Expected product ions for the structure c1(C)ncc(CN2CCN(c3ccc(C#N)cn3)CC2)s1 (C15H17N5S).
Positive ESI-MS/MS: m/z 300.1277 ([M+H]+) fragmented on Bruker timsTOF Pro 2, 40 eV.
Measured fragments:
70.9965  0.059,
100.0225  0.032 C4H6NS+,
112.0223  1.000 C5H6NS+,
146.0721  0.082 C8H8N3+,
172.0877  0.136 C10H10N3+
CCS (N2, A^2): 177.4
